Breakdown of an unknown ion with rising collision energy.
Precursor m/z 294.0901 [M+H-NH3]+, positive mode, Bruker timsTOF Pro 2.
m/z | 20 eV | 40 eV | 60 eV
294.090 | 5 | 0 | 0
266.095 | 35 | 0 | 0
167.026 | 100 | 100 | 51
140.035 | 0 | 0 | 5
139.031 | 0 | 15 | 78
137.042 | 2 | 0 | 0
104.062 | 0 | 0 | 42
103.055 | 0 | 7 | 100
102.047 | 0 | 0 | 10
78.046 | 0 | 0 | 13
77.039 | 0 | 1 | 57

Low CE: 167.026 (C9H8ClO+) most intense. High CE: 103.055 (C8H7+) most intense.
Q: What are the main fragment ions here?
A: 266.095 C14H17ClNO2+, 167.026 C9H8ClO+, 139.031 C8H8Cl+, 104.062 C8H8+, 103.055 C8H7+, 102.047 C8H6+, 77.039 C6H5+
Q: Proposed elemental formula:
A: C15H19ClN2O3
Q: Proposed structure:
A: Cc1cc(Cl)c(C(=O)N2CCOC(C)C2C(N)=O)cc1C
Q: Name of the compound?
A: (2R,3S)-4-(2-chloro-4,5-dimethylbenzoyl)-2-methylmorpholine-3-carboxamide
